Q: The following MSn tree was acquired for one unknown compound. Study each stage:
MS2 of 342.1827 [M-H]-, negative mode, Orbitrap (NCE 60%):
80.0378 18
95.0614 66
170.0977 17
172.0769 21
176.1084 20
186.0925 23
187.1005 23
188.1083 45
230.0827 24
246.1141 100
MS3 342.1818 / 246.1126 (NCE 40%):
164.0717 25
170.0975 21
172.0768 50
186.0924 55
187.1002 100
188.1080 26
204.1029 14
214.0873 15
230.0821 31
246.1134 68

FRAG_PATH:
C19H24N3O3-, minus C5H8N2 gives C14H16NO3-
{"formula": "C19H25N3O3", "smiles": "COC(=O)C1=C(C)NC2=C(C(=O)CC(C)(C)C2)C1c1cnn(C)c1C"}
